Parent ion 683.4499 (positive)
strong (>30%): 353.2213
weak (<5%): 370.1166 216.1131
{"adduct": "[2M+Na]+", "formula": "C20H30N2O2", "precursor_ion": "C40H60N4NaO4+", "instrument": "Bruker timsTOF Pro 2", "collision_energy": "60 eV", "ccs": "255.9"}
